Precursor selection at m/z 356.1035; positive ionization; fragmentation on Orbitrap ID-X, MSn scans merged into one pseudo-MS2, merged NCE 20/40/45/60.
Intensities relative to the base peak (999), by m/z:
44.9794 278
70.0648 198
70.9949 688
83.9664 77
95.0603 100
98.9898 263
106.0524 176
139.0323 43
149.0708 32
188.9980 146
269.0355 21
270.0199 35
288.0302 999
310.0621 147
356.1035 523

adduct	[M+H]+
formula	C16H16F3N3OS
smiles	Cc1sc(-c2ccc(C(F)(F)F)cc2)nc1C(=O)N1CCC(N)C1
